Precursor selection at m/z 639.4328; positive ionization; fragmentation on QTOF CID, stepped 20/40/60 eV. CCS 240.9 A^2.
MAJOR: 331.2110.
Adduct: [2M+Na]+
Formula: C16H28N4O2
